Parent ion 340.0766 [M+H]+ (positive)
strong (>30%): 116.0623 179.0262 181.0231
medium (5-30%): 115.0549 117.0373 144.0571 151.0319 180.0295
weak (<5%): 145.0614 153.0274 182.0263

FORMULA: C16H18ClNO3S
SMILES: CC(NC(=O)C1(O)CCSCC1)c1cc2cc(Cl)ccc2o1
INSTRUMENT: Bruker timsTOF Pro 2
COLLISION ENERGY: stepped 20/40/60 eV
CCS: 182.4
